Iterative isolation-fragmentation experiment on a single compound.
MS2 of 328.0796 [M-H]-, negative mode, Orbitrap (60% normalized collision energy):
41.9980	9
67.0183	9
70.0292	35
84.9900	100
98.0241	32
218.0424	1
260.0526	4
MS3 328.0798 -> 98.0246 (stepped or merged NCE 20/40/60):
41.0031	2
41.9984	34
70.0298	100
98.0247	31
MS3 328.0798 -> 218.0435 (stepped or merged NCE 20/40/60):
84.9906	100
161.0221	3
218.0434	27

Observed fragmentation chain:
C15H13F3NO4- -(C11H9F3O2)-> C4H4NO2-
C15H13F3NO4- -(C6H6O2)-> C9H7F3NO2-
formula	C15H14F3NO4
smiles	CC(O)(CNC(=O)c1ccc(OC(F)(F)F)cc1)c1ccco1
